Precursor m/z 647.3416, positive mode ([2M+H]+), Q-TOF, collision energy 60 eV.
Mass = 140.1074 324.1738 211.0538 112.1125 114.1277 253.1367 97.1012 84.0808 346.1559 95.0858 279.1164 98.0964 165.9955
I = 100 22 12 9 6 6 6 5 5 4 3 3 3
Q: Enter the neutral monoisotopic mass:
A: 323.1667
Q: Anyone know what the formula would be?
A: C16H25N3O2S
Q: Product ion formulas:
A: 324.1738 C16H26N3O2S+, 211.0538 C9H11N2O2S+, 140.1074 C8H14NO+
Q: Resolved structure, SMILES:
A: O=C(Nc1cc(C(=O)NCC)sc1C)N1CCCCCCC1
